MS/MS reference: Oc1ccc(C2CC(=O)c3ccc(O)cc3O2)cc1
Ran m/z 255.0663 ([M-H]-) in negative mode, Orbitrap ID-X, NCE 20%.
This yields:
mz,intensity,ion
255.065,100,C15H11O4-
135.008,91,C7H3O3-
119.050,69,C8H7O-
153.019,53,
91.019,3,C6H3O-
